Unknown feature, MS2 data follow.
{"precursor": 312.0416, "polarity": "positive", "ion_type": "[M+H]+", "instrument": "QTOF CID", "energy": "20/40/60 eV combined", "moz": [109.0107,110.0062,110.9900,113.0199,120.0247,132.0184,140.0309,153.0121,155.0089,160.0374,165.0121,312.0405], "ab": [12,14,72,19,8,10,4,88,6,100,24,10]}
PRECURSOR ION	C13H9F3N3OS+
FORMULA	C13H8F3N3OS
SMILES	Fc1cc(F)c(NCc2nnc(-c3cccs3)o2)cc1F
